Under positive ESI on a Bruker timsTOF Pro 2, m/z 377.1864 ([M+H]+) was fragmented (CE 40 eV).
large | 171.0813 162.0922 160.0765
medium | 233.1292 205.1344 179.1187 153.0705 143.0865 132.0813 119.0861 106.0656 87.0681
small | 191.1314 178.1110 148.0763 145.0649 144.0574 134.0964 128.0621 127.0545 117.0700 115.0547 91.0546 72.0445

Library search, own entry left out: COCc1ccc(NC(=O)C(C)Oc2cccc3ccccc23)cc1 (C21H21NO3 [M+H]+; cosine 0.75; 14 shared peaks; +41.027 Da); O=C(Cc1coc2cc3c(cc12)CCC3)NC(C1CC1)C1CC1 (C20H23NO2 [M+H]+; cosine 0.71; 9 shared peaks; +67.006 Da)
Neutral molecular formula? C23H24N2O3
Which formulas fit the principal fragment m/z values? 171.0813 C12H11O+, 162.0922 C10H12NO+, 160.0765 C10H10NO+
What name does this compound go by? N-{4-[(dimethylcarbamoyl)methyl]phenyl}-2-(naphthalen-1-yloxy)propanamide
Propose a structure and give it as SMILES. C(C)(Oc1cccc2ccccc12)C(=O)Nc1ccc(CC(=O)N(C)C)cc1
